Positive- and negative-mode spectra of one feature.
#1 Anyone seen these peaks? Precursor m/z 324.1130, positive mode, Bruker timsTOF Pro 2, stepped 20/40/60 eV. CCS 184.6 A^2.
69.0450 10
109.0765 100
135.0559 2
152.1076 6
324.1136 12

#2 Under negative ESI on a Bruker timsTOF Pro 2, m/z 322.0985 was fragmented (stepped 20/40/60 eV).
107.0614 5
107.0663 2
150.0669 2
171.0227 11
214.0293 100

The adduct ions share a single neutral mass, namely 323.1057 from 324.1130 as [M+H]+; 323.1058 from 322.0985 as [M-H]-.
FORMULA: C13H17N5O3S
FRAGMENTS: from the [M-H]- precursor, 214.0293 C7H8N3O3S-; 171.0227 C6H7N2O2S-; 107.0614 C6H7N2-
SMILES: O=S(=O)(NC)c1ccc(C(=O)NC(C)(C)c2ncc[nH]2)cn1
